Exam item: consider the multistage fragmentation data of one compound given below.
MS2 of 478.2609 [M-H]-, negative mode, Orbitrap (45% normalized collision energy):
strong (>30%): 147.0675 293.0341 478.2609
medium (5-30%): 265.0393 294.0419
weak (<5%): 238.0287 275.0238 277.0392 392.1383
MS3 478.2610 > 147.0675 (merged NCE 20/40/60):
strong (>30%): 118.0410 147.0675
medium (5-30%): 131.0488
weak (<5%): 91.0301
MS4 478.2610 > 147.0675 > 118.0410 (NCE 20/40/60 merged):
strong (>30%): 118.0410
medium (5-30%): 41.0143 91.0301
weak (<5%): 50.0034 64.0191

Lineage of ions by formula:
C27H33FN5O2- -(C20H26FNO2)-> C7H7N4- -(CH3N)-> C6H4N3-
{"formula": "C27H34FN5O2", "class": "Lipids and lipid-like molecules > Steroids and steroid derivatives > Androstane steroids", "smiles": "CN1C(=O)C(F)=CC2(C)C3CCC4(C)C(C(=O)NCc5nc6ncccc6[nH]5)CCC4C3CCC12"}
